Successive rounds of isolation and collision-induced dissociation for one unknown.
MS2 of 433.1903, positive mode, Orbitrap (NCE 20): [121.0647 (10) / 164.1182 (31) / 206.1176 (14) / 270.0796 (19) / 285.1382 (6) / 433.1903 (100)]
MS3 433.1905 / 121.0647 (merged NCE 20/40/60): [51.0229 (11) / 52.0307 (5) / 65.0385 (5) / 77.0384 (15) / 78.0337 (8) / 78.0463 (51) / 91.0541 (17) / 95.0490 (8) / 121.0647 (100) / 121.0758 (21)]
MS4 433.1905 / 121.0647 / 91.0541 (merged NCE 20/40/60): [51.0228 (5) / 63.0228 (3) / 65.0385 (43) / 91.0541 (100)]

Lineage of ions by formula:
C21H29N4O4S+, minus C13H20N4O3S gives C8H9O+, minus CH2O gives C7H7+
What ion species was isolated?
[M+H]+
Determine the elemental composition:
C21H28N4O4S
Molecular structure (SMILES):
COc1ccc(CC(=O)NCCCS(=O)(=O)N2CCN(c3ccccn3)CC2)cc1
